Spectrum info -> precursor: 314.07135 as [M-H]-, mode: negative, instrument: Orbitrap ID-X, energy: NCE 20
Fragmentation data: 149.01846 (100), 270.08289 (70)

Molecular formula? C14H13N5O2S
Which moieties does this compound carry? carboxylic acid; benzene ring; pyrrolidine; thiazole
Assigned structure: O=C(O)c1cn(C2CCN(c3nc4ccccc4s3)C2)nn1
